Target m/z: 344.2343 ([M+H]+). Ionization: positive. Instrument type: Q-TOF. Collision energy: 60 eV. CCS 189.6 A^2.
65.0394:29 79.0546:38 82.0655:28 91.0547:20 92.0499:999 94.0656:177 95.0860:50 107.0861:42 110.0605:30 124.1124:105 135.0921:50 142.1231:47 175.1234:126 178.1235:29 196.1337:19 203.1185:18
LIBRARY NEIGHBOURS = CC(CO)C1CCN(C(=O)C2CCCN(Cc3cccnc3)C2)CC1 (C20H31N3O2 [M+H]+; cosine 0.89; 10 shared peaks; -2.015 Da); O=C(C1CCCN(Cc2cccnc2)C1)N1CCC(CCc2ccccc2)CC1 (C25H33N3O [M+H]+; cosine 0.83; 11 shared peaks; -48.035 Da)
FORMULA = C20H29N3O2
RDBE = 8
SMILES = O=C(C1CCCN(Cc2cccnc2)C1)N1CC2CCC(O)CC2C1
